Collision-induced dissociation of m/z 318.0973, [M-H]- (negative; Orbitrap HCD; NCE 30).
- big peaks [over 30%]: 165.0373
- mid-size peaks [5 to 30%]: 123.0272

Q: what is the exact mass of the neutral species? 319.1042. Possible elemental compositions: C9H20ClF2N5OS (+0.2 ppm), C10H18FN7S2 (-1.1 ppm), C17H18FNO2S (+1.1 ppm), C10H22ClNO8 (+3.7 ppm); 24 CHNOPSFCl formulas within 5 ppm. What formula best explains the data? C17H18FNO2S. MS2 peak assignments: 165.0373 C9H9OS-, 123.0272 C7H7S-. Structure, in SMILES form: c1cc(F)ccc1CNC(=O)C1(c2cccs2)CCOCC1.
